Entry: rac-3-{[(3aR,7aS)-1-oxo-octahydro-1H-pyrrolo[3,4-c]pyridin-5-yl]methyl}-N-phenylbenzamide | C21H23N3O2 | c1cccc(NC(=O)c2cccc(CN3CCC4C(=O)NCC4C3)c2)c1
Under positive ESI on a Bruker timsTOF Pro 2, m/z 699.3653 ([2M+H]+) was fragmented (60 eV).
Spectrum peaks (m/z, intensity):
INTENSE (> 30 %): [210.093,350.187,119.050,257.129]
MODERATE (5–30 %): [139.088]
FAINT (≤ 5 %): [192.083,167.086]
Collision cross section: 258.3
